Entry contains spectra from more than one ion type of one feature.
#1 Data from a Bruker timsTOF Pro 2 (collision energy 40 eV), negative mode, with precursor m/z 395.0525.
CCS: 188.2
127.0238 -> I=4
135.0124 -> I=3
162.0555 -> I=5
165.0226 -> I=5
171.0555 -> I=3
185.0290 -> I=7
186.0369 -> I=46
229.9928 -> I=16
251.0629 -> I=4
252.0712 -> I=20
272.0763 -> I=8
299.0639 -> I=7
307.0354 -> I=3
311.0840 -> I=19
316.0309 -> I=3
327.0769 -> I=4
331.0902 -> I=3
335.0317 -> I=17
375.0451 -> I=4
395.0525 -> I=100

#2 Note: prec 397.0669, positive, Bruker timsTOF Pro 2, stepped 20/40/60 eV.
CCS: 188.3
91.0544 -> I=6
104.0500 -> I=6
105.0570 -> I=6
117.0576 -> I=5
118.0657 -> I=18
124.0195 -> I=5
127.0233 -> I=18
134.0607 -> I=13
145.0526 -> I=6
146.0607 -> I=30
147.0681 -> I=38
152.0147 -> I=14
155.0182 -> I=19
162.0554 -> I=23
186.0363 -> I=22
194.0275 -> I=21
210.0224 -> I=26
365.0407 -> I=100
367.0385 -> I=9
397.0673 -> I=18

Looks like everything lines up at 396.0598 from 395.0525 as [M-H]-, 396.0596 from 397.0669 as [M+H]+ neutral.
1. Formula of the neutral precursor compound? C17H14F2N2O5S
2. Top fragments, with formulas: from the [M+H]+ precursor, 365.0407 C16H11F2N2O4S+, 210.0224 C9H8NO3S+, 194.0275 C9H8NO2S+, 186.0363 C8H6F2NO2+, 147.0681 C9H9NO+
3. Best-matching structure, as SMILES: COC(=O)c1cc(NS(=O)(=O)c2ccc3c(c2)CCC(=O)N3)c(F)cc1F
4. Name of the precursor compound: methyl 2,4-difluoro-5-(2-oxo-1,2,3,4-tetrahydroquinoline-6-sulfonamido)benzoate
